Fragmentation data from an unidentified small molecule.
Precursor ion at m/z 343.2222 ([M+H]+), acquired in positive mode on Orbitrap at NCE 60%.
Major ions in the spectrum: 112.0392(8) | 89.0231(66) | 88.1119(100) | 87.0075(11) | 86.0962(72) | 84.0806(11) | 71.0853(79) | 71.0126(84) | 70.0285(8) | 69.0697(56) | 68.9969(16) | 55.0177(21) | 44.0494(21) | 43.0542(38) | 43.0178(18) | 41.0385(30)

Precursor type [M+H]+; M(neutral) = 343.2222 - 1.0073 = 342.2149 Da.
Accurate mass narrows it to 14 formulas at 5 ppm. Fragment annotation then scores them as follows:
C11H31N6O4P +1.4 ppm, 77%
C17H30N2O5 -1.6 ppm, 100%
C10H27FN8O4 +2.9 ppm, 77%
C10H30N8O3S -3.6 ppm, 77%
Most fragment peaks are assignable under C17H30N2O5, so it is kept (-1.6 ppm, RDBE 4).
Sub-formulas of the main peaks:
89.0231 C3H5O3+, loss of C14H26N2O2
88.1119 C5H14N+, loss of C12H17NO5
86.0962 C5H12N+, loss of C12H19NO5; leucine/isoleucine immonium
71.0853 C5H11+, loss of C12H20N2O5
71.0126 C3H3O2+, loss of C14H28N2O3
69.0697 C5H9+, loss of C12H22N2O5
44.0494 C2H6N+, loss of C15H25NO5
43.0542 C3H7+, loss of C14H24N2O5
41.0385 C3H5+, loss of C14H26N2O5
It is Aloxistatin, C17H30N2O5; SMILES string C(C)(C)CCNC(=O)C(CC(C)C)NC(=O)C1OC1C(=O)OCC.
What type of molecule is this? Oxirane carboxylic acids and derivatives
